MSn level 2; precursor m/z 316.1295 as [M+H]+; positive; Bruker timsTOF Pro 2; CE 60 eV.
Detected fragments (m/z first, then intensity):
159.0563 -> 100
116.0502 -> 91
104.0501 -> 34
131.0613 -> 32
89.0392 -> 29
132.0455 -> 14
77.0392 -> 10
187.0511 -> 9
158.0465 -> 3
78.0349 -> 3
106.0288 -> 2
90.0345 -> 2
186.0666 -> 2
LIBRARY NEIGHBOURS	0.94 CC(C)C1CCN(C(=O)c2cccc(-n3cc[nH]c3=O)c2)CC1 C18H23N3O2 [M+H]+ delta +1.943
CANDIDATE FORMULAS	C16H17N3O4 (+1.0 ppm), C13H24ClF2NOS (-4.1 ppm), C13H21N3O4S (-9.7 ppm); 43 CHNOPSFCl formulas within 10 ppm
FORMULA	C16H17N3O4
FRAGMENTS	187.0511 C10H7N2O2+; 159.0563 C9H7N2O+; 131.0613 C8H7N2+; 104.0501 C7H6N+; 89.0392 C7H5+; 77.0392 C6H5+
DIAGNOSTIC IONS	77.0392 = phenyl
SMILES	O=C(O)CC1(NC(=O)c2cccc(-n3cc[nH]c3=O)c2)CCC1
